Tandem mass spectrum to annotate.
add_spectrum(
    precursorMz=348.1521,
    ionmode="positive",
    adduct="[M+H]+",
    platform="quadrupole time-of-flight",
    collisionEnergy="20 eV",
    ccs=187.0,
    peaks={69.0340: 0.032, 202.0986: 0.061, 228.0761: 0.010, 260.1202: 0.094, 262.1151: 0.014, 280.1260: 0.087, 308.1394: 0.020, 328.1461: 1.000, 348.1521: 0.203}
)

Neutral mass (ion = [M+H]+): 348.1521 - 1.0073 = 347.1448 Da.
Accurate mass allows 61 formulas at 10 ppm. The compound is C18H19F2N3O2 (+0.8 ppm, 10 rings plus double bonds).
Fragment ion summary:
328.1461 C18H19FN3O2+, loss of hydrogen fluoride (FH)
280.1260 C14H16F2N3O+, loss of C4H4O
69.0340 C4H5O+, loss of C14H15F2N3O
Hence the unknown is O=C(CC1CCCC1(F)F)Nc1cccc(-c2noc(C3CC3)n2)c1, corresponding to C18H19F2N3O2.
